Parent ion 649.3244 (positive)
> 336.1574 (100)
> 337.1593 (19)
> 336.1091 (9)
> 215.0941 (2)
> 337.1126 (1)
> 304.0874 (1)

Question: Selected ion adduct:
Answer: [2M+Na]+
Question: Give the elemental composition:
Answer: C19H23NO3
Question: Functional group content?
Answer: amide, phenol, benzene ring
Question: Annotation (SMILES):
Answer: Cc1cc(C)ccc1OCCC(=O)Nc1ccc(O)cc1CC
Question: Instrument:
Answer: Bruker timsTOF Pro 2
Question: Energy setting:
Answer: 60 eV
Question: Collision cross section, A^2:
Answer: 249.8
